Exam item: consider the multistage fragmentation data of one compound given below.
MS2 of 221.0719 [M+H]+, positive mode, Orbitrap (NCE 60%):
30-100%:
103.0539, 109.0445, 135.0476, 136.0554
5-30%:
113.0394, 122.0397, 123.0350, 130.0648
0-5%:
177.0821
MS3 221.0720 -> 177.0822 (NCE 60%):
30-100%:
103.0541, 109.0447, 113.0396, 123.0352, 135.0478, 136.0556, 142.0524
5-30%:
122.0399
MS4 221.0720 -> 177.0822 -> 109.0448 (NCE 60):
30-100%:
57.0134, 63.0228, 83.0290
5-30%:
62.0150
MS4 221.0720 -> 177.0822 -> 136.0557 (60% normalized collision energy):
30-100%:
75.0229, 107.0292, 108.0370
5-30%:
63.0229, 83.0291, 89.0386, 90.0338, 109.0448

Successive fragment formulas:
C11H10FN2O2+ -(CO2)-> C10H10FN2+ -(C2H3N)-> C8H7FN+
Question: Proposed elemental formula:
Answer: C11H9FN2O2
Question: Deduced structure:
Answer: Cc1c(C(=O)O)cnn1-c1ccccc1F
